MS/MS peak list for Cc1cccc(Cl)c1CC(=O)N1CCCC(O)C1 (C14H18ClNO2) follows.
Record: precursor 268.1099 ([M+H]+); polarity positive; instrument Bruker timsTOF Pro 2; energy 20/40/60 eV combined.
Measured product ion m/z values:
77.039  15 (C6H5+) | 84.082  40 (C5H10N+) | 102.092  29 (C5H12NO+) |
103.055  23 (C8H7+) | 104.062  9 (C8H8+) | 139.032  100 (C8H8Cl+) |
250.100  11 (C14H17ClNO+) | 268.111  56 (C14H19ClNO2+)
